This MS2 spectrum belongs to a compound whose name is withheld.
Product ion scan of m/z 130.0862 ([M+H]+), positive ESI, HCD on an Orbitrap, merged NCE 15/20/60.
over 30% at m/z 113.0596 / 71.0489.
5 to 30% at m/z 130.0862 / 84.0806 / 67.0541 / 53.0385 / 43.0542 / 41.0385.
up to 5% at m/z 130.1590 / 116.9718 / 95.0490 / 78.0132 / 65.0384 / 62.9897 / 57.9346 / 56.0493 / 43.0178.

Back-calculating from [M+H]+, 130.0862 - 1.0073 yields a neutral mass of 129.0789 Da.
Result: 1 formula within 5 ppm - C6H11NO2, -0.4 ppm, RDBE 2.
What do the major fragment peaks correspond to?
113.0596 C6H9O2+, loss of ammonia (H3N)
84.0806 C5H10N+, loss of formic acid (or H2O + CO) (CH2O2)
71.0489 C4H7O+, loss of C2H5NO
67.0541 C5H7+, loss of CH5NO2
41.0385 C3H5+, loss of C3H7NO2
Rough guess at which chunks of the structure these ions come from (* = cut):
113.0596 *C(C=C)CCC(=O)O
84.0806 *CCC(N)C=C
67.0541 *CCC(*)C=C
Any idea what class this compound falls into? Amino acids, peptides, and analogues
Answer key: vigabatrin (C6H11NO2); SMILES C=CC(N)CCC(=O)O
